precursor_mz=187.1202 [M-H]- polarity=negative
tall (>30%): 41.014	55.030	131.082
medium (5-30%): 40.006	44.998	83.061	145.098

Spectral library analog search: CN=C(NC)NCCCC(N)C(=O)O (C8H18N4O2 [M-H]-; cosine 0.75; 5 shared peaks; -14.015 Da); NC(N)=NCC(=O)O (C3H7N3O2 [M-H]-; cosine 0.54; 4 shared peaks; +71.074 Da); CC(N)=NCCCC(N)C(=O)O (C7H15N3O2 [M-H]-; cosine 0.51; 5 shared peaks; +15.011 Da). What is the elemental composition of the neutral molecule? C7H16N4O2. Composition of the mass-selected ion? C7H15N4O2-. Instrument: Orbitrap ID-X. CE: NCE 60.
